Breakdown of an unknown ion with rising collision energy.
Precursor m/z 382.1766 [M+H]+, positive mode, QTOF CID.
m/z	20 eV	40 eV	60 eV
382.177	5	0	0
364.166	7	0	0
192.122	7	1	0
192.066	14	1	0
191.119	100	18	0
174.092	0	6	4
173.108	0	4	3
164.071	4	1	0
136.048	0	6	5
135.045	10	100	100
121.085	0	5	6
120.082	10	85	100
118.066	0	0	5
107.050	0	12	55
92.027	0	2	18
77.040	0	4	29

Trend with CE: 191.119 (C11H15N2O+) dominant early, 120.082 (C8H10N+) dominant late.
Product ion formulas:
192.066 C10H10NO3+, 191.119 C11H15N2O+, 135.045 C8H7O2+, 120.082 C8H10N+, 107.050 C7H7O+, 77.040 C6H5+
Give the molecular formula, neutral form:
C21H23N3O4
Identified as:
2-[(3-methoxyphenyl)formamido]-N-(5-methyl-2-oxo-1-phenylpyrrolidin-3-yl)acetamide
Structure, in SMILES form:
COc1cccc(C(=O)NCC(=O)NC2CC(C)N(c3ccccc3)C2=O)c1
